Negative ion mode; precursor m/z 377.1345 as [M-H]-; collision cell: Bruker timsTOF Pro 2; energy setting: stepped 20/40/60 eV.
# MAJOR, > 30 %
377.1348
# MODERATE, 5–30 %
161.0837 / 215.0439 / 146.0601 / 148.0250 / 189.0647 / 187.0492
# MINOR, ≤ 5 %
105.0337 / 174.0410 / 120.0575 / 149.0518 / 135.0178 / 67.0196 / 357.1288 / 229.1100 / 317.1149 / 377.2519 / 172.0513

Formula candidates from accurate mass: C17H17F3N6O (+0.5 ppm), C9H21F3N8O3S (+2.2 ppm), C13H28FO9P (-9.8 ppm); 123 CHNOPSFCl formulas within 10 ppm. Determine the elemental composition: C17H17F3N6O. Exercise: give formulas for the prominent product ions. 215.0439 C9H6F3N2O-, 189.0647 C8H8F3N2-, 187.0492 C8H6F3N2-, 161.0837 C8H9N4-, 149.0518 C8H6FN2-. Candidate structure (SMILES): c12cnc(C(F)(F)F)n1CCC(C(=O)Nc1cnc3c(c1)c(C)nn3C)C2.
